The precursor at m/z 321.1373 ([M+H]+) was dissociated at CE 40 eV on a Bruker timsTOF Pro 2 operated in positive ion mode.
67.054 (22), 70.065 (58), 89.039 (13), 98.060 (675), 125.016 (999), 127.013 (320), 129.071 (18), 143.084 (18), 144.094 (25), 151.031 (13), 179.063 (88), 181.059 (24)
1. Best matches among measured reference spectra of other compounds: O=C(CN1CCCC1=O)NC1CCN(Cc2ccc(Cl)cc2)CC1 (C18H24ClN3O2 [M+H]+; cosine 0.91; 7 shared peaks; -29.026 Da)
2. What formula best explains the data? C17H21ClN2O2
3. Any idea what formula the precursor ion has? C17H22ClN2O2+
4. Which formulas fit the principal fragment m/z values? 179.063 C11H12Cl+; 125.016 C7H6Cl+; 98.060 C5H8NO+; 70.065 C4H8N+
5. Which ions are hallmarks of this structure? 125.016 = chlorobenzyl
6. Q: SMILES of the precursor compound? c1cc(C2(CNC(=O)C3CCCC(=O)N3)CCC2)ccc1Cl
